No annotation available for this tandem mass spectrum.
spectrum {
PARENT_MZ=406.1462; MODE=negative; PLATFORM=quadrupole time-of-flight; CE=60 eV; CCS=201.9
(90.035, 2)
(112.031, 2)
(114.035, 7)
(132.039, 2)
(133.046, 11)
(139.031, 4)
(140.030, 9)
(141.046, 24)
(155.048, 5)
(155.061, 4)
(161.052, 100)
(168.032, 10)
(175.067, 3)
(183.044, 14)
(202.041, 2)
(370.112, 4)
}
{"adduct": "[M-H]-", "neutral_mass": "407.1558", "formula": "C22H19F2N5O", "groups": "amide, benzene ring, imidazole, pyrazole, aryl fluoride", "smiles": "Cc1nccn1-c1ccc(C(C)NC(=O)c2c[nH]nc2-c2ccccc2F)cc1F"}
